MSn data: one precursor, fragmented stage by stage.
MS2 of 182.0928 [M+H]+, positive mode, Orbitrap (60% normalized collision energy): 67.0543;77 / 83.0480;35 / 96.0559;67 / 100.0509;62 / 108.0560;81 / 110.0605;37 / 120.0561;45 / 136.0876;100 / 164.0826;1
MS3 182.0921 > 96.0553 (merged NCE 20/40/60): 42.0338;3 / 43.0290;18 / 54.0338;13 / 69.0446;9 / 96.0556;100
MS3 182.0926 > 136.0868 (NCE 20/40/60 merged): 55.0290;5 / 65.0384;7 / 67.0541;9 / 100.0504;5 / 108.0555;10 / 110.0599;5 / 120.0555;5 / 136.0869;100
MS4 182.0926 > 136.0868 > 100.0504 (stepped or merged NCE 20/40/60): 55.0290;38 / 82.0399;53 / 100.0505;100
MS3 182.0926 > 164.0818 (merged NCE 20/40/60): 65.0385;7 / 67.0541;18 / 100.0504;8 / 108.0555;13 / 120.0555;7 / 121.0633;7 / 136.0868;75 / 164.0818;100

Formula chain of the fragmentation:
C8H12N3O2+ -(C4H6O2)-> C4H6N3+
C8H12N3O2+ -(CH2O2)-> C7H10N3+
C8H12N3O2+ -(H2O)-> C8H10N3O+
formula	C8H11N3O2
smiles	O=C(O)C1CCc2nncn2CC1
